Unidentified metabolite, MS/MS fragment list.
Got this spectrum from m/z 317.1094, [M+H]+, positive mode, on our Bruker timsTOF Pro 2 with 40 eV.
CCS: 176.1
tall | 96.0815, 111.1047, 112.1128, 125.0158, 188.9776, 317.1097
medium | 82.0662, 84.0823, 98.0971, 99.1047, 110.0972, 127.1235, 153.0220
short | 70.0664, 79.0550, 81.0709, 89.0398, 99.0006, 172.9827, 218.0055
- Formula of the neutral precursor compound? C14H21ClN2O2S
- Output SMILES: C(NS(=O)(=O)c1cccc(C)c1Cl)C1CCCN(C)C1
